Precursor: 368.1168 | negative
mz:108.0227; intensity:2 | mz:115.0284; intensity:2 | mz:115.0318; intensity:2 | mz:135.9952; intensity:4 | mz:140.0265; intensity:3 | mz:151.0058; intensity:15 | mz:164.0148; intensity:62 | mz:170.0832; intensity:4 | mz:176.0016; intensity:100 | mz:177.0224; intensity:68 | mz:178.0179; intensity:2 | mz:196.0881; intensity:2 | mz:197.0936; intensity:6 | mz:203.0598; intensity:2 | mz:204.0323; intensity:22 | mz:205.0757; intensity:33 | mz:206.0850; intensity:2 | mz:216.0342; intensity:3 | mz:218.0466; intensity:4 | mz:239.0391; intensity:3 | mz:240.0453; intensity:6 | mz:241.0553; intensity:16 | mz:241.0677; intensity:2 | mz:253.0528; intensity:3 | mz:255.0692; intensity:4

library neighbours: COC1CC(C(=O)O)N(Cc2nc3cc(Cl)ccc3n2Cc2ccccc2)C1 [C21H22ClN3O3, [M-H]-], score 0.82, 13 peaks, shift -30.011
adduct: [M-H]-
candidate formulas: C20H20ClN3O2 (-0.9 ppm), C13H22F3N5S2 (-7.6 ppm), C9H23F3N5O3PS (+8.0 ppm), C16H24N3O3PS (-9.5 ppm); 91 CHNOPSFCl formulas within 10 ppm
formula: C20H20ClN3O2
smiles: O=C(O)C1CCCN1Cc1nc2cc(Cl)ccc2n1Cc1ccccc1
instrument: Bruker timsTOF Pro 2
collision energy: 60 eV
ccs: 200.3
